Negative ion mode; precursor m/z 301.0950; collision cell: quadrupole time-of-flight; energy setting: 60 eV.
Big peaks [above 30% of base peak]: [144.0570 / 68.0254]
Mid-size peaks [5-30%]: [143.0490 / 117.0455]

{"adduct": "[M-H]-", "formula": "C14H14N4O4", "fragments": "144.0570 C8H6N3-; 68.0254 C2H2N3-", "smiles": "O=C(O)C1COCCN1C(=O)c1ccc(-n2cncn2)cc1"}
